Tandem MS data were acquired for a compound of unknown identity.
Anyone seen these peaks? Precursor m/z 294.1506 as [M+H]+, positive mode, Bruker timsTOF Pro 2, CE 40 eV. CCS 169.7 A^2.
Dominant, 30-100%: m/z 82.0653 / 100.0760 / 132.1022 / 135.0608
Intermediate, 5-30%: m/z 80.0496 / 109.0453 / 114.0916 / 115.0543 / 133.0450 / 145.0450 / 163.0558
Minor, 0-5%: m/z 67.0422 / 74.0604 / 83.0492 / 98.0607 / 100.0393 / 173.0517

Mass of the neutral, [M+H]+ basis: 294.1506 - 1.0073 = 293.1433 Da
Within 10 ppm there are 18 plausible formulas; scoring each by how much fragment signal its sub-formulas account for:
C16H20FNO3 +2.1 ppm, 99%
C19H19NO2 +6.0 ppm, 50%
C14H17F2N5 -6.4 ppm, 70%
Since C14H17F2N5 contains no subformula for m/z 132.1022, and C16H20FNO3 yields C6H14NO2+, the latter is preferred.
Result: C16H20FNO3 explains the most MS/MS signal at +2.1 ppm, RDBE 7.
Subformula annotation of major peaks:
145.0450 C10H6F+, loss of C6H15NO3
135.0608 C9H8F+, loss of C7H13NO3
133.0450 C9H6F+, loss of C7H15NO3
132.1022 C6H14NO2+, loss of C10H7FO
115.0543 C9H7+, loss of C7H14FNO3
100.0760 C5H10NO+, loss of C11H11FO2
82.0653 C5H8N+, loss of C11H13FO3
Result: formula C16H20FNO3, SMILES O=C(CC=Cc1ccccc1F)N1CC(OC)CC1CO
Why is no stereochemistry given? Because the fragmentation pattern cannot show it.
